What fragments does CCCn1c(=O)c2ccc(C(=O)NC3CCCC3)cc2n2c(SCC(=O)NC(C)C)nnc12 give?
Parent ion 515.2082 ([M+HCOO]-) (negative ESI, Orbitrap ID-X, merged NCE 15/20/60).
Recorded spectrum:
INTENSE: 227.0921 / 296.1132 / 338.1603 / 469.2004
MODERATE: 72.9746 / 90.0010 / 130.0322 / 226.0844 / 284.1495 / 395.2182
FAINT: 66.0090 / 143.0238
